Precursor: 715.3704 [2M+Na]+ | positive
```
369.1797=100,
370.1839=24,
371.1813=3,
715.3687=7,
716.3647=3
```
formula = C19H26N2O4
precursor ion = C38H52N4NaO8+
rdbe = 8
instrument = Bruker timsTOF Pro 2
collision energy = 20 eV
ccs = 272.0
